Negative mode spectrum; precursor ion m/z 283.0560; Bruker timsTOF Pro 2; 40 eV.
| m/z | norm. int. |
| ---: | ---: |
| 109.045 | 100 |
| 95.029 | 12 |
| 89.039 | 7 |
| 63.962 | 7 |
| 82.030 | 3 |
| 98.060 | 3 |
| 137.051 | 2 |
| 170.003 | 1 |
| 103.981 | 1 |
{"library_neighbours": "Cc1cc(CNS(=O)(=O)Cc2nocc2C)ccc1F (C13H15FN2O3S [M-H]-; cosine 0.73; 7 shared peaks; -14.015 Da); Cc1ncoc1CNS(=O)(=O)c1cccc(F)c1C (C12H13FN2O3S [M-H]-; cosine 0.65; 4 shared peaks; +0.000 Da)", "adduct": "[M-H]-", "neutral_mass": "284.0631", "formula": "C12H13FN2O3S", "precursor_ion": "C12H12FN2O3S-", "fragments": "98.060 C5H8NO-, 89.039 C7H5-, 82.030 C4H4NO-, 63.962 O2S-", "groups": "sulfonamide, benzene ring, aryl fluoride", "smiles": "Cc1conc1CS(=O)(=O)NCc1cccc(F)c1"}
